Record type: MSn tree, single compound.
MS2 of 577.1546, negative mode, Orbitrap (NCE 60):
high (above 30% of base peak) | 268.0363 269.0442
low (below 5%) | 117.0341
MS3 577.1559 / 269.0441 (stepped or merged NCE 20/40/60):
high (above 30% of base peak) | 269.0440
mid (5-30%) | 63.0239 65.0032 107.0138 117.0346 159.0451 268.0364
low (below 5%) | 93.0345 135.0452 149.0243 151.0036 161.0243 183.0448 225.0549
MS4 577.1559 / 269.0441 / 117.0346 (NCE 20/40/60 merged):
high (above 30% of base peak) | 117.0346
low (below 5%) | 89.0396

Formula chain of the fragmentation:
C27H29O14-, minus C12H20O9 gives C15H9O5-, minus C7H4O4 gives C8H5O-
{"adduct": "[M-H]-", "formula": "C27H30O14", "class": "Flavonoid glycosides", "smiles": "c12cc(OC3OC(CO)C(O)C(O)C3O)cc(O)c1c(=O)cc(-c1ccc(OC3OC(C)C(O)C(O)C3O)cc1)o2"}
